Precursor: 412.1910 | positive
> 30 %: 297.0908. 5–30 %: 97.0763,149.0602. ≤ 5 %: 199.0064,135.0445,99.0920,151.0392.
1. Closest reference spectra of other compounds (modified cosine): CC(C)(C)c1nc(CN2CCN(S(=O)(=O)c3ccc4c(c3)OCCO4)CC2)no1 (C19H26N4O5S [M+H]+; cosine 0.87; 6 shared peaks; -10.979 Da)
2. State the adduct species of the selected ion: [M+H]+
3. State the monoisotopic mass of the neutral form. 411.1828
4. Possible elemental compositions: C19H29N3O5S (+2.3 ppm), C13H29ClF3N5O4 (-5.6 ppm), C10H28F2N7O6P (+7.4 ppm), C16H28ClF6N3 (-9.4 ppm), C14H27ClFN7O4 (+9.8 ppm); 106 CHNOPSFCl formulas within 10 ppm
5. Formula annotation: C19H29N3O5S
6. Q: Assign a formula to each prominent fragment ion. 297.0908 C13H17N2O4S+, 199.0064 C8H7O4S+, 135.0445 C8H7O2+, 99.0920 C5H11N2+, 97.0763 C5H9N2+
7. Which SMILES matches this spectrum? CCC(CC)NC(=O)CN1CCN(S(=O)(=O)c2ccc3c(c2)OCCO3)CC1
8. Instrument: Bruker timsTOF Pro 2
9. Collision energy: 40 eV
10. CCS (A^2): 207.0
